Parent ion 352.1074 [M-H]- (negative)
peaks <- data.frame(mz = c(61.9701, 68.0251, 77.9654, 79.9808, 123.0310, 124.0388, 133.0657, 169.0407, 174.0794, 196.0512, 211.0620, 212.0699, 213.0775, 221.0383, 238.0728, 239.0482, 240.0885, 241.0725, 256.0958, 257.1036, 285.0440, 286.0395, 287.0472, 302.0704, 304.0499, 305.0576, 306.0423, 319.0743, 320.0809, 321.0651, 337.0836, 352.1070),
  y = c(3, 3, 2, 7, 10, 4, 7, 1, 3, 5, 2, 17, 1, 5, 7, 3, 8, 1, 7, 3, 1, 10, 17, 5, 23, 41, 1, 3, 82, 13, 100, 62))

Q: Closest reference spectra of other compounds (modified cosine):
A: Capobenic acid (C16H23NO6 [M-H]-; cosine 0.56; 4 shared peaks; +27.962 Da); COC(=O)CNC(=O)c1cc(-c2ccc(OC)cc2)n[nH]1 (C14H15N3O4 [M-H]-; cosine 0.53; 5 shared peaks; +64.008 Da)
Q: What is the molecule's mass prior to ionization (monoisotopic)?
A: 353.1158
Q: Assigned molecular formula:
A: C14H19N5O4S
Q: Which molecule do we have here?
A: Gefapixant
Q: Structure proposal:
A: c1nc(N)nc(N)c1Oc1cc(S(N)(=O)=O)c(OC)cc1C(C)C
Q: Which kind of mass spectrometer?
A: Orbitrap ID-X, MSn scans merged into one pseudo-MS2
Q: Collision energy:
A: stepped or merged NCE 20/30/40/60
